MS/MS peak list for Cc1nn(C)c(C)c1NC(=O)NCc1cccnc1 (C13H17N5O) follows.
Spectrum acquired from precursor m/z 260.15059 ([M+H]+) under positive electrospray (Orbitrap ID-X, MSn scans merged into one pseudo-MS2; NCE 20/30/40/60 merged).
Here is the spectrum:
STRONG [> 30 %]: m/z 152.08169 / 260.15016
MEDIUM [5–30 %]: m/z 42.03386 / 56.04942 / 83.06027 / 93.05715 / 109.07599 / 135.05516
